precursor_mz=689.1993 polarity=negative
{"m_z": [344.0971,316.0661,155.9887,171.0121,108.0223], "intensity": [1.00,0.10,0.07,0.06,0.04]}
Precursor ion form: [2M-H]-
From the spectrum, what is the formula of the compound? C18H19NO4S
Key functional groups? amide, sulfone, phenol, benzene ring
Translate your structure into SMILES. O=C(CS(=O)(=O)c1ccc(O)cc1)NC1(c2ccccc2)CCC1
Instrument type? Bruker timsTOF Pro 2
Energy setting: 20/40/60 eV combined
CCS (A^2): 253.1
